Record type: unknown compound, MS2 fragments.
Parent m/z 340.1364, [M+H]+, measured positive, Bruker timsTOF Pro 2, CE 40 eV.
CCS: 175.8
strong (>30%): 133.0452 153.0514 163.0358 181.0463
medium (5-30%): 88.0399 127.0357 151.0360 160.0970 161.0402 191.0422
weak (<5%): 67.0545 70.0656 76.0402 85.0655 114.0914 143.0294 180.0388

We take [M+H]+, so the intact neutral weighs 340.1364 - 1.0073 = 339.1291 Da.
Of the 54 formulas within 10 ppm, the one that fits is C17H19F2NO4 (+2.7 ppm, RDBE 8).
So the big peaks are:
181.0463 C10H7F2O+, loss of C7H13NO3
163.0358 C10H5F2+, loss of C7H15NO4
161.0402 C10H6FO+, loss of C7H14FNO3
160.0970 C7H14NO3+, loss of C10H6F2O
153.0514 C9H7F2+, loss of C8H13NO4
151.0360 C9H5F2+, loss of C8H15NO4
133.0452 C9H6F+, loss of C8H14FNO4
127.0357 C7H5F2+, loss of C10H15NO4
88.0399 C3H6NO2+, loss of C14H14F2O2
These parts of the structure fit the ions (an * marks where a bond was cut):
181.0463 *C(=O)C1CC1c1ccc(F)cc1F
160.0970 *N(CC(=O)O)C1CCOCC1
153.0514 *C1CC1c1ccc(F)cc1F
151.0360 *C1CC1c1ccc(F)cc1F
Conclusion: 2-{1-[2-(2,4-difluorophenyl)cyclopropyl]-N-(oxan-4-yl)formamido}acetic acid, C17H19F2NO4, O=C(O)CN(C(=O)C1CC1c1ccc(F)cc1F)C1CCOCC1.
